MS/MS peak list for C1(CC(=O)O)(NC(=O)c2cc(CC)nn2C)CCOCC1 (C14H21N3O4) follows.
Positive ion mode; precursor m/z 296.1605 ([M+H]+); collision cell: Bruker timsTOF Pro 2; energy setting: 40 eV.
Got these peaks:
s [above 30% of base peak]:
83.061,111.092,154.098
m [5-30%]:
137.072,206.130,236.141,296.161
w [below 5%]:
96.069,122.072,180.077,218.129
